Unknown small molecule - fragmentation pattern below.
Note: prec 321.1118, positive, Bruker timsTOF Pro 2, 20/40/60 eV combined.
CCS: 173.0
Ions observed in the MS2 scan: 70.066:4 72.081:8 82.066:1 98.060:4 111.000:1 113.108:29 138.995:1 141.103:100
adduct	[M+H]+
formula	C15H17ClN4O2
smiles	n1oc(-c2cccc(Cl)c2)nc1CN(C)C1CCN(C)C1=O
